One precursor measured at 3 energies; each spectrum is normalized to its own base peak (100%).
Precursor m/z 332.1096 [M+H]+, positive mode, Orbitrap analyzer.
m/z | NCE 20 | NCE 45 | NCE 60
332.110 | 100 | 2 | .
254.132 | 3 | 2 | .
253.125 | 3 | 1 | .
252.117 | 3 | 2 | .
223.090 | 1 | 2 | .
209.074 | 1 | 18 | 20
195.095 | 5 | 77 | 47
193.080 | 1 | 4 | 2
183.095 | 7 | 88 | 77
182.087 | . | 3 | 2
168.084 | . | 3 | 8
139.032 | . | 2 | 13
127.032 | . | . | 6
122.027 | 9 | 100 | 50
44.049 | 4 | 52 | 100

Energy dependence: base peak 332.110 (C13H22N3O3S2+) at low CE -> 44.049 (C2H6N+) at high CE.
Question: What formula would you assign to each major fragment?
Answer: 209.074 C10H13N2OS+; 195.095 C10H15N2S+; 183.095 C9H15N2S+; 139.032 C6H7N2S+; 122.027 C3H8NO2S+; 44.049 C2H6N+
Question: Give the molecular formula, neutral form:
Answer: C13H21N3O3S2
Question: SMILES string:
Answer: CCC1CCc2nc(NC(=O)CN(C)S(C)(=O)=O)sc2C1
